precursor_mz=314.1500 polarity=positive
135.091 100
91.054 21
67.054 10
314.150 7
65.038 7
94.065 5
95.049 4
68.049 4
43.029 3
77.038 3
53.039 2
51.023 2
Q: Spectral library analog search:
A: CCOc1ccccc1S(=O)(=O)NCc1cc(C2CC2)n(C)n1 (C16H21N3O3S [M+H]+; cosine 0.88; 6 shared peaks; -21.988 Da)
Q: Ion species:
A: [M+H]+
Q: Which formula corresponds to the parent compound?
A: C17H19N3O3
Q: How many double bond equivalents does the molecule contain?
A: 10
Q: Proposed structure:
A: COC(=O)c1ccc(C(=O)NCc2cc(C3CC3)n(C)n2)cc1
Q: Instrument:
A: Orbitrap ID-X, MSn scans merged into one pseudo-MS2
Q: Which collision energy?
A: merged NCE 20/30/40/60
